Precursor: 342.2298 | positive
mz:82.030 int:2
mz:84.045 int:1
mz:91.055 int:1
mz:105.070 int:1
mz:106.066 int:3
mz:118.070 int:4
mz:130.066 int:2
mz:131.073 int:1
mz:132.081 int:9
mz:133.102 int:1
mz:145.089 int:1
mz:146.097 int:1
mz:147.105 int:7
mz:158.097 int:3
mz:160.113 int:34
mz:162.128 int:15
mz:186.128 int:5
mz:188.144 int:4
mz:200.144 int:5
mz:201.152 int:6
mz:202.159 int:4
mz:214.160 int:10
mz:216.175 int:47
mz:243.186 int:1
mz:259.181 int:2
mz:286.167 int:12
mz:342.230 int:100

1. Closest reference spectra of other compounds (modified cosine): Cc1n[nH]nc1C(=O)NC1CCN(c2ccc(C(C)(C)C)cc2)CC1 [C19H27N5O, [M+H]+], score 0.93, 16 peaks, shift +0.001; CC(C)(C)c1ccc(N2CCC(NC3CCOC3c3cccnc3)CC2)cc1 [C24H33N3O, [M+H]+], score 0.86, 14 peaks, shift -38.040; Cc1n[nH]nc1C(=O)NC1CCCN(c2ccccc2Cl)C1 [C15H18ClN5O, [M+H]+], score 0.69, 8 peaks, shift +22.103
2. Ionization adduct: [M+H]+
3. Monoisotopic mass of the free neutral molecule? 341.2216
4. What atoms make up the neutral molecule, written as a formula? C19H27N5O
5. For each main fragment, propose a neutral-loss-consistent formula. 286.167 C15H20N5O+, 216.175 C15H22N+, 214.160 C15H20N+, 201.152 C14H19N+, 162.128 C11H16N+, 160.113 C11H14N+, 147.105 C10H13N+, 132.081 C9H10N+
6. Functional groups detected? amide, aniline nitrogen, benzene ring, piperidine
7. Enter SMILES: Cn1cc(C(=O)NC2CCN(c3ccc(C(C)(C)C)cc3)CC2)nn1
8. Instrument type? Bruker timsTOF Pro 2
9. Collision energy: stepped 20/40/60 eV
10. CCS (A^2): 192.9
